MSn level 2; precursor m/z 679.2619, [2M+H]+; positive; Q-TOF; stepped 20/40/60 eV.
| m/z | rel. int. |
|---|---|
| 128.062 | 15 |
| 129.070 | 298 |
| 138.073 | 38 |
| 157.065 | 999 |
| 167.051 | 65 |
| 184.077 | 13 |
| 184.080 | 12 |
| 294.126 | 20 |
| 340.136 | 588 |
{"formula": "C20H18FNO3", "smiles": "Cc1cc(C(NC(=O)C2C3Cc4ccccc4C32)C(=O)O)ccc1F"}
